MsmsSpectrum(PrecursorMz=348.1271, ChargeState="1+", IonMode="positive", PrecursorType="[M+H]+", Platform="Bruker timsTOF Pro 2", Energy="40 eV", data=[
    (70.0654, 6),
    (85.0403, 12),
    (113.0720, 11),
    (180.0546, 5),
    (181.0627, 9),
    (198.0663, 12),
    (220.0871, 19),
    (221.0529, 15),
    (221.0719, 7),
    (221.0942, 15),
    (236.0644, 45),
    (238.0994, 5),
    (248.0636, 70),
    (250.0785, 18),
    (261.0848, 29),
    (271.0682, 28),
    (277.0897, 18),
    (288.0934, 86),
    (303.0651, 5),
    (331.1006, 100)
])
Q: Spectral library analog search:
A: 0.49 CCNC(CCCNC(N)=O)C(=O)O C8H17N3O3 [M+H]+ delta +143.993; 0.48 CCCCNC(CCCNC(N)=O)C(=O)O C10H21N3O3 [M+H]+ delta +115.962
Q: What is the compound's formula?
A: C16H15F2N5O2
Q: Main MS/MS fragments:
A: 331.1006 C16H13F2N4O2+; 288.0934 C15H12F2N3O+; 261.0848 C14H11F2N2O+; 248.0636 C12H8F2N3O+; 236.0644 C11H8F2N3O+
Q: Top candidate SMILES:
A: N#Cc1cnc2ccc(OC(F)F)cc2c1N1CCC(NC(N)=O)C1
